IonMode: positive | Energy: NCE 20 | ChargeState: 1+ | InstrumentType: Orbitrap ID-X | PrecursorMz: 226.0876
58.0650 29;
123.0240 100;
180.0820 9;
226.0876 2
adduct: [M+H]+
formula: C11H12FNO3
smiles: CC(C)(NC(=O)c1ccc(F)cc1)C(=O)O
